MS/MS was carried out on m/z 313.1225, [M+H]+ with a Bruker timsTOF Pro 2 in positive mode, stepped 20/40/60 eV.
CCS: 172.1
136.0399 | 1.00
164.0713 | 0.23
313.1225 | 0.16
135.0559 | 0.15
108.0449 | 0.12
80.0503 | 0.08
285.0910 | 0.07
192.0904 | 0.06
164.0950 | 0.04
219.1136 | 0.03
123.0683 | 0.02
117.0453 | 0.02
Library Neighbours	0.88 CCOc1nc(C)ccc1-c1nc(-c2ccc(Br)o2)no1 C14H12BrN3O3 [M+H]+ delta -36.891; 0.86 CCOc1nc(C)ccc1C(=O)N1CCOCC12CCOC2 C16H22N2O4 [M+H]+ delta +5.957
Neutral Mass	312.1144
Formula	C14H20N2O4S
Fragments	164.0713 C9H10NO2+; 136.0399 C7H6NO2+; 135.0559 C7H7N2O+; 108.0449 C6H6NO+; 80.0503 C5H6N+
Groups	amide, sulfone, pyridine
Smiles	CCOc1nc(C)ccc1C(=O)NC1(C)CCS(=O)(=O)C1
Name	2-ethoxy-6-methyl-N-(3-methyl-1,1-dioxo-1lambda6-thiolan-3-yl)pyridine-3-carboxamide
